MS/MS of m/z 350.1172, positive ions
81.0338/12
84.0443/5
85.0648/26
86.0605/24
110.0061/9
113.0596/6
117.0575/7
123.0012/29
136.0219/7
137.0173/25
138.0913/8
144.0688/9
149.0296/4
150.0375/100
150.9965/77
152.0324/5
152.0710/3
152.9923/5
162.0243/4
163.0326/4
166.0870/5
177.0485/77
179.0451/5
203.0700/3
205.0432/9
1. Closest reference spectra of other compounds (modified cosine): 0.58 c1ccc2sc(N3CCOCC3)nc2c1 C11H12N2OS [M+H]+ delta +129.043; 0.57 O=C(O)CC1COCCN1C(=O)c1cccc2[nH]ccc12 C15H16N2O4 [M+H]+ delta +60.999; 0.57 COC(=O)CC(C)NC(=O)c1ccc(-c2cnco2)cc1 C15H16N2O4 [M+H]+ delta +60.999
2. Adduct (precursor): [M+H]+
3. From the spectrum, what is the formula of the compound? C16H19N3O4S
4. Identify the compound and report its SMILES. COC(C(=O)N1CCOCC1c1nc(-c2cccs2)no1)C1CC1
5. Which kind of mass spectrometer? Bruker timsTOF Pro 2
6. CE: 40 eV
7. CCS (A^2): 179.8
